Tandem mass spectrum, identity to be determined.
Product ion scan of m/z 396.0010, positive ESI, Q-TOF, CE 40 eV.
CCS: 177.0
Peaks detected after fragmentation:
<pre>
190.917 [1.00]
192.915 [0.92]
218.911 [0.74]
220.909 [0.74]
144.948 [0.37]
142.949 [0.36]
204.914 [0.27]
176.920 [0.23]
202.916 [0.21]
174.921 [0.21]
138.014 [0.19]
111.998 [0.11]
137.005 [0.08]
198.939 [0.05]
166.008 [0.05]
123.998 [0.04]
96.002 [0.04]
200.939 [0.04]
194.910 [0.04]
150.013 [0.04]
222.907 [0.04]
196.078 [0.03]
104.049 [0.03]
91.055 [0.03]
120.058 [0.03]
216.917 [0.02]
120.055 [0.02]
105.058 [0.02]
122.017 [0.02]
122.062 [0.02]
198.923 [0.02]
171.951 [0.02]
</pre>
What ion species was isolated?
[M+H]+
Molecular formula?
C15H14BrN3O3S
Translate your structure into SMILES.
CCOc1ccc(Br)cc1S(=O)(=O)n1nnc2cc(C)ccc21
